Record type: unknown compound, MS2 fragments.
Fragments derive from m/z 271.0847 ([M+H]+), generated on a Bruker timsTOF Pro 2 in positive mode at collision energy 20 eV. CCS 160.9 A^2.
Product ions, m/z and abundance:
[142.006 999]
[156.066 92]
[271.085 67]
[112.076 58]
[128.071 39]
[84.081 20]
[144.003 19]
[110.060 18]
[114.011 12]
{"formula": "C12H15ClN2O3", "groups": "carboxylic acid, amide, piperidine, aryl chloride", "smiles": "Cn1cc(Cl)cc1C(=O)N1CCC(C(=O)O)CC1"}
